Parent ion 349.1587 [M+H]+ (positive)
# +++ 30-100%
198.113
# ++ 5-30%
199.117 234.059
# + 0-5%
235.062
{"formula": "C18H24N2O3S", "smiles": "CN(CC1CCCO1)C(=O)CCC(=O)N1CCSc2ccccc21", "instrument": "Bruker timsTOF Pro 2", "collision_energy": "20 eV", "ccs": "183.1"}
